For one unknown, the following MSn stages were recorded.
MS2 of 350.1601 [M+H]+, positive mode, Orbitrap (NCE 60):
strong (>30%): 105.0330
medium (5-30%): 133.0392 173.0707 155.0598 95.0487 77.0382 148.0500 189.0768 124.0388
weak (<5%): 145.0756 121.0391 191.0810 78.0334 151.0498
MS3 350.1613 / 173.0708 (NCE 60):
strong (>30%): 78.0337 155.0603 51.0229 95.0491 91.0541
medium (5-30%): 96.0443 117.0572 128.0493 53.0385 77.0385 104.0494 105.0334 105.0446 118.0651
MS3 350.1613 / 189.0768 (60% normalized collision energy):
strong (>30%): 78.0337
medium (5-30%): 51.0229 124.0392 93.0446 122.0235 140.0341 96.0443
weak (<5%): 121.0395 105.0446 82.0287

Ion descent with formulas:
C19H20N5O2+, minus C9H11N3O gives C10H9N2O+
C19H20N5O2+, minus C10H11NO gives C9H9N4O+
Q: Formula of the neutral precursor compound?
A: C19H19N5O2
Q: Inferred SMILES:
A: Cc1noc(-c2cccnc2N2CCC(NC(=O)c3ccccc3)C2)n1
